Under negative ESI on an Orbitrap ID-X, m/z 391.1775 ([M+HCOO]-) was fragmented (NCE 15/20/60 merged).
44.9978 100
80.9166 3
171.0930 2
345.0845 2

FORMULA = C21H22N4O
SMILES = CCC(C(=O)N1CC(n2cc(-c3ccccc3)nn2)C1)c1ccccc1
